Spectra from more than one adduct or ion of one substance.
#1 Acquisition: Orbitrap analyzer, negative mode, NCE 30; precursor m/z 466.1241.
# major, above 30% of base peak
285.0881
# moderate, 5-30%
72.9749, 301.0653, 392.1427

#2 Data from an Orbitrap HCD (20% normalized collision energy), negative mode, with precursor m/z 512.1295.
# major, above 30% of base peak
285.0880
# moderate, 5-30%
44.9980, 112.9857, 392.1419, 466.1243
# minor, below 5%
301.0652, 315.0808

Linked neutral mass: 467.1314 from 466.1241 as [M-H]-, 467.1313 from 512.1295 as [M+HCOO]-
{"formula": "C24H22FN3O4S", "fragments": "from the [M+HCOO]- precursor, 466.1243 C24H21FN3O4S-; 301.0652 C15H13N2O3S-", "smiles": "c1(F)ccc(CNC(=O)CSc2nc3c(oc4ccccc43)c(=O)n2CC2CCCO2)cc1"}
